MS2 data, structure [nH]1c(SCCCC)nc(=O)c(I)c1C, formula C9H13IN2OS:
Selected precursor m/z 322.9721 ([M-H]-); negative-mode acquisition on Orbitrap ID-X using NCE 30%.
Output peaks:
+++ over 30% at m/z 126.905 [I-]	266.910 [C5H4IN2OS-]	322.973 [C9H12IN2OS-].
++ 5 to 30% at m/z 57.975.
